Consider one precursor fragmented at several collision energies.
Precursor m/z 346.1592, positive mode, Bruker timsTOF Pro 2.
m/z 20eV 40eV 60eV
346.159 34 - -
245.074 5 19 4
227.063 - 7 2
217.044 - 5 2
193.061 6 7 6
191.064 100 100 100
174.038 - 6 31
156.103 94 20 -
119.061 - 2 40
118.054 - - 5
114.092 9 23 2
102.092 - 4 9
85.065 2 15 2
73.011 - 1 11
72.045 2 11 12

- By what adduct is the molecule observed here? [M+H]+
- Base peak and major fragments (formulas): 245.074 C13H13N2OS+; 191.064 C10H11N2S+; 174.038 C10H8NS+; 156.103 C8H14NO2+; 119.061 C7H7N2+; 114.092 C6H12NO+; 85.065 C5H9O+; 72.045 C3H6NO+
- Elemental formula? C18H23N3O2S
- In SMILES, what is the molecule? Cc1csc(-c2cccc(NC(=O)CCNC(=O)C(C)(C)C)c2)n1
- What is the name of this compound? 2,2-dimethyl-N-(2-{[3-(4-methyl-1,3-thiazol-2-yl)phenyl]carbamoyl}ethyl)propanamide
